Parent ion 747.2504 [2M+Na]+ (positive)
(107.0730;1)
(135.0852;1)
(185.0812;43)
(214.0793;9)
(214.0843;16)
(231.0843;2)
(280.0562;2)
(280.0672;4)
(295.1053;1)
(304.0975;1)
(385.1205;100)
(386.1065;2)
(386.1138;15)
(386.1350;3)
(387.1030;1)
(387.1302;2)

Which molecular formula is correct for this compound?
C18H22N2O4S
Identify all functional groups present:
amide; methoxy; aniline nitrogen; sulfonamide; benzene ring
Structure, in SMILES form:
COc1ccc(CCNC(C)=O)cc1S(=O)(=O)N(C)c1ccccc1
Which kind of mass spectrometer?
Bruker timsTOF Pro 2
CE:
60 eV
CCS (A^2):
257.1
